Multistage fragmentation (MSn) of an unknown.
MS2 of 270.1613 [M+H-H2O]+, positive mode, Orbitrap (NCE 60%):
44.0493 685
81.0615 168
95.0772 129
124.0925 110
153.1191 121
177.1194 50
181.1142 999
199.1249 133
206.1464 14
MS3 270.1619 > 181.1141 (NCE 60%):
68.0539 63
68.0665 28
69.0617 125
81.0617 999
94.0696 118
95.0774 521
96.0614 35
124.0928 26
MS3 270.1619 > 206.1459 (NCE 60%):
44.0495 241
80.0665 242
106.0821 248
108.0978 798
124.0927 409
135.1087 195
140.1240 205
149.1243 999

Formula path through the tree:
C11H21BN3O4+ -(C3H7NO2)-> C8H14BN2O2+
C11H21BN3O4+ -(CH4O3)-> C10H17BN3O+
Determine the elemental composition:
C11H22BN3O5
Top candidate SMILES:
CC(N)C(=O)N1CC(CCCB(O)O)C(N)(C(=O)O)C1
Compound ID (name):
Numidargistat
